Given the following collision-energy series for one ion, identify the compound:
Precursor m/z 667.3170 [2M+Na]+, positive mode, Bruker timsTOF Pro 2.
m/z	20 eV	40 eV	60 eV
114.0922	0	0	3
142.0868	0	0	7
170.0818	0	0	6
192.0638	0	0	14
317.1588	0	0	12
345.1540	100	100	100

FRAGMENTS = 317.1588 C14H22N4NaO3+, 192.0638 C8H11NNaO3+
FORMULA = C15H22N4O4
SMILES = CN(Cc1noc(C2CC2)n1)C(=O)CN1CCCCC(O)C1=O
